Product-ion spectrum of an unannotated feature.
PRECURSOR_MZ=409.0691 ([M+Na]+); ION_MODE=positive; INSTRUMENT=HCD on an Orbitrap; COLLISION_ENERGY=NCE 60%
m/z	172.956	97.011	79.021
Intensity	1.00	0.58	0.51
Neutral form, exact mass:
386.0800
Which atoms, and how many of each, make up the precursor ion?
C17H20Cl2N2NaO4+
Label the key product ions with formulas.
172.956 C7H3Cl2O+
Interpret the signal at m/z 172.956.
C7H3Cl2O+
Assigned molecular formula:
C17H20Cl2N2O4
How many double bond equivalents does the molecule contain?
8
Connectivity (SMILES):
COC(=O)C(C)CNC(=O)C1CCCN1C(=O)c1cc(Cl)cc(Cl)c1
